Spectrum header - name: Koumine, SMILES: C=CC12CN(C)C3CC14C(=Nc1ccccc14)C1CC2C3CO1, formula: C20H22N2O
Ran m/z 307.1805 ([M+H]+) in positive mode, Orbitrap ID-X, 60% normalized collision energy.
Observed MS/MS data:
-----
  (70.065, 100)
  (180.081, 80)
  (44.049, 70)
  (220.113, 63)
  (167.073, 59)
  (181.089, 55)
  (307.182, 55)
  (130.065, 40)
  (194.097, 40)
  (204.081, 40)
  (205.089, 40)
  (197.084, 35)
-----
